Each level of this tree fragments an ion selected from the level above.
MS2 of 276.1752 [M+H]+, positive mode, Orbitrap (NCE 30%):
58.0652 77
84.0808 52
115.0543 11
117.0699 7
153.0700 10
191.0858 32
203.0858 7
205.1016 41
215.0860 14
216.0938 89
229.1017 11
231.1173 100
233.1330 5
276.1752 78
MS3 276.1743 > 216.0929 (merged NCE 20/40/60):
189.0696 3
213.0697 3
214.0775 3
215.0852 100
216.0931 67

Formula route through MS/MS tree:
C20H22N+ -(C3H10N)-> C17H12+
1. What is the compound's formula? C20H21N
2. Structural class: Benzenoids > Dibenzocycloheptenes
3. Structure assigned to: cyclobenzaprine
4. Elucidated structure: CN(C)CCC=C1c2ccccc2C=Cc2ccccc21
